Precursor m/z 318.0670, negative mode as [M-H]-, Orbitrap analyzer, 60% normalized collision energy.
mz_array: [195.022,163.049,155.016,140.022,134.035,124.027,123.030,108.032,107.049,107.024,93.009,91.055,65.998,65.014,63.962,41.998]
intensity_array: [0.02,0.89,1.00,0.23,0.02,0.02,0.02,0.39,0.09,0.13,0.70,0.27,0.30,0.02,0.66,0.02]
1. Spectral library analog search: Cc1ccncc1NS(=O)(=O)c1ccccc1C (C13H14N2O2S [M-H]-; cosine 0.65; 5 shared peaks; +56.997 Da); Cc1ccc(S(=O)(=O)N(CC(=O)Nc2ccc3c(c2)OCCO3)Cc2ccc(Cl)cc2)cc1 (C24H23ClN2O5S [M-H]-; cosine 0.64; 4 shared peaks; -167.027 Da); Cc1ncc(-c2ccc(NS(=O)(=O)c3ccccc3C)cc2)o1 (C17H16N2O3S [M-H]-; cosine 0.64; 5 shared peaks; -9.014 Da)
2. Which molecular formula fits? C13H13N5O3S
3. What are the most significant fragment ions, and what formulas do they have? 63.962 O2S-
4. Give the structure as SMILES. Cc1ccc(S(=O)(=O)Nc2nc3nc(C)cc(=O)n3[nH]2)cc1
